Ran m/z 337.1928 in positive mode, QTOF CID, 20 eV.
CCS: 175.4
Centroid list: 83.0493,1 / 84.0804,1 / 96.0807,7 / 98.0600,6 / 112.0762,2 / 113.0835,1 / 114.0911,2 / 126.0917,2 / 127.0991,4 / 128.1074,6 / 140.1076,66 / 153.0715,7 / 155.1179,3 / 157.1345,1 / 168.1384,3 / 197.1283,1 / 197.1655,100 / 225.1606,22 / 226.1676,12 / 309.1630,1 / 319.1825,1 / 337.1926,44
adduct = [M+H]+
candidate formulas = C15H26F2N2O4 (-1.6 ppm), C18H25FN2O3 (+1.8 ppm), C13H26ClFN6O (+4.3 ppm), C18H25F5 (-6.3 ppm), C18H28ClF3 (+7.0 ppm); 32 CHNOPSFCl formulas within 10 ppm
formula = C18H25FN2O3
fragments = 226.1676 C12H22N2O2+, 197.1655 C11H21N2O+, 153.0715 C9H10FO+, 140.1076 C8H14NO+, 96.0807 C6H10N+
smiles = C(=O)(N1CC(NC2CCOCC2)C1)C(C)(C)Oc1ccc(F)cc1
